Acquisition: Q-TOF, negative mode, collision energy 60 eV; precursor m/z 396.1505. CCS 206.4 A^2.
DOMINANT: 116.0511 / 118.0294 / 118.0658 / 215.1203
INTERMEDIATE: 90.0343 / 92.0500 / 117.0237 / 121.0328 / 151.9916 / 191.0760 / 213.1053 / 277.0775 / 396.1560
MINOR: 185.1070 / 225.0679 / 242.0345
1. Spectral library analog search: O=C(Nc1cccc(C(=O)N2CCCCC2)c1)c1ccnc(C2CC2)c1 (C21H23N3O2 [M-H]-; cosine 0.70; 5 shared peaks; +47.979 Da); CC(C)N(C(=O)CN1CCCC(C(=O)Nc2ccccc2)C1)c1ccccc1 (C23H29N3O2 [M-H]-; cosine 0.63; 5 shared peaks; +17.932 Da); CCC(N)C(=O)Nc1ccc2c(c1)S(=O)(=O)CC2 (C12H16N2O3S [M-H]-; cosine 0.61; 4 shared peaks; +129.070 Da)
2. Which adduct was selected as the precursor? [M-H]-
3. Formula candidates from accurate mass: C16H31NO6S2 (-3.8 ppm), C13H26F3NO9 (+4.6 ppm), C22H24ClN3O2 (+5.2 ppm), C17H24ClF4N3O (+8.5 ppm); 106 CHNOPSFCl formulas within 10 ppm
4. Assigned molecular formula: C22H24ClN3O2
5. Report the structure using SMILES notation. CC1CCCCN1C(=O)c1ccc(NC(=O)C2(c3ccccn3)CC2)cc1Cl
